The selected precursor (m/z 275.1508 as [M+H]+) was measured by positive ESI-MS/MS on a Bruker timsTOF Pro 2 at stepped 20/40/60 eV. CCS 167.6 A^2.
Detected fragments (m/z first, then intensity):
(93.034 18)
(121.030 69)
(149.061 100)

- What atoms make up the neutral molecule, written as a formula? C14H18N4O2
- Structure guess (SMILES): CCOc1ccc(C(=O)N(C)Cc2ncnn2C)cc1
